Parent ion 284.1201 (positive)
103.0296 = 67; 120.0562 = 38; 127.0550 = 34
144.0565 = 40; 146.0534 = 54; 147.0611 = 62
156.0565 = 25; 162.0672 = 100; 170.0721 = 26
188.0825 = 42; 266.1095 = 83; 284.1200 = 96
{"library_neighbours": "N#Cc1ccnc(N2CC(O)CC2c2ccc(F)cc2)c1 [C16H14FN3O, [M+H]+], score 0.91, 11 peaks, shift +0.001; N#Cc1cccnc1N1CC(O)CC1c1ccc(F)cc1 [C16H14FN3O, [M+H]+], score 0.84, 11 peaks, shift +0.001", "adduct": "[M+H]+", "formula": "C16H14FN3O", "groups": "alcohol, nitrile, benzene ring, pyridine, pyrrolidine, aryl fluoride", "smiles": "N#Cc1ccc(N2CC(O)CC2c2ccc(F)cc2)nc1", "name": "6-[2-(4-fluorophenyl)-4-hydroxypyrrolidin-1-yl]pyridine-3-carbonitrile", "instrument": "Bruker timsTOF Pro 2", "collision_energy": "20/40/60 eV combined", "ccs": "166.8"}
